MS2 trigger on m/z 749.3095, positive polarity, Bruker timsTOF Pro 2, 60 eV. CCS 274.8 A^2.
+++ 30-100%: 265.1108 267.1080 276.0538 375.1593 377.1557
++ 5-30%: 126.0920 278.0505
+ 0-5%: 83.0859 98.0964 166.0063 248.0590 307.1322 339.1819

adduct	[2M+H]+
neutral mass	374.1510
formula	C19H23ClN4O2
smiles	o1nc(CNc2ccc(C(=O)N3CCCCC3C)c(Cl)c2)nc1C1CC1
name	3-chloro-N-[(5-cyclopropyl-1,2,4-oxadiazol-3-yl)methyl]-4-(2-methylpiperidine-1-carbonyl)aniline
